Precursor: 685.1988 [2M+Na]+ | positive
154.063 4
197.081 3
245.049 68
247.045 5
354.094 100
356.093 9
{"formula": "C18H18FNO2S", "precursor_ion": "C36H36F2N2NaO4S2+", "smiles": "O=C(CS(=O)Cc1ccc(F)cc1)N1CCc2ccccc2C1", "instrument": "Bruker timsTOF Pro 2", "collision_energy": "stepped 20/40/60 eV", "ccs": "254.9"}
